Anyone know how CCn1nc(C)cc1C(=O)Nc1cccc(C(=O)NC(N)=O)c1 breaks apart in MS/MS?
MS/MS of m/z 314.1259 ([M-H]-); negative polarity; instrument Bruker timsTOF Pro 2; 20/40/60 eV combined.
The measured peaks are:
ms2:
  81.046: 18
  161.036: 23
  243.089: 2
  271.120: 100
  297.100: 13
CCS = 179.2
